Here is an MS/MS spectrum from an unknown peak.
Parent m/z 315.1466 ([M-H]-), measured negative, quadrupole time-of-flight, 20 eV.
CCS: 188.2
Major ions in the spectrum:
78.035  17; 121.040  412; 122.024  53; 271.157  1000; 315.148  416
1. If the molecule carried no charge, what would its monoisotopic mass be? 316.1535
2. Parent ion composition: C16H19N4O3-
3. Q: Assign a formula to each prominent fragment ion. 271.157 C15H19N4O-; 122.024 C6H4NO2-; 121.040 C6H5N2O-
4. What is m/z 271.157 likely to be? C15H19N4O-
5. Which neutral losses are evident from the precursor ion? CO2 (carbon dioxide) to 271.157
6. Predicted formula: C16H20N4O3
7. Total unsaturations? 9
8. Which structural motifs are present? carboxylic acid; amide; pyridine; pyrazole
9. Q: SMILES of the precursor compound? c1(C(CC)NC(=O)c2cc(C(=O)O)ccn2)c(C)nn(C)c1C
